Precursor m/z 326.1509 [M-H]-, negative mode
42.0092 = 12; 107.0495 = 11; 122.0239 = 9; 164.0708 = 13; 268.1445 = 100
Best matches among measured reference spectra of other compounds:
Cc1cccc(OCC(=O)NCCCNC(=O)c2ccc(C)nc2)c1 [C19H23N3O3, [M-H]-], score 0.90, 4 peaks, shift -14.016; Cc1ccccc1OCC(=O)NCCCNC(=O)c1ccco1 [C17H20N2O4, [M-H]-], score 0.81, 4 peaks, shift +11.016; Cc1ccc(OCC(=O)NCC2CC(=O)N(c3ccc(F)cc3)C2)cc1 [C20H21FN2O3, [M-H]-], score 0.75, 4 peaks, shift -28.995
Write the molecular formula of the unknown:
C18H21N3O3
Compound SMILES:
Cc1ccc(OCC(=O)NCCCNC(=O)c2cccnc2)cc1
Instrument:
Orbitrap ID-X
Collision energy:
NCE 30%
